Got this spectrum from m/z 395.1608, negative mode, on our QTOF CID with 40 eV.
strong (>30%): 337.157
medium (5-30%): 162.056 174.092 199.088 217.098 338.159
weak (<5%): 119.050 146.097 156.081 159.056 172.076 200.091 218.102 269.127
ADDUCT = [M-H]-
CANDIDATE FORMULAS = C22H24N2O5 (-1.1 ppm), C14H26ClFN6O4 (-1.8 ppm), C15H29FN4O3S2 (+4.0 ppm), C18H20N8O3 (+5.7 ppm); 113 CHNOPSFCl formulas within 10 ppm
FORMULA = C22H24N2O5
SMILES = Cc1ccc(N2CCCC2=O)c(C(=O)NCCc2ccc(OCC(=O)O)cc2)c1
NAME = 2-[4-(2-{[5-methyl-2-(2-oxopyrrolidin-1-yl)phenyl]formamido}ethyl)phenoxy]acetic acid
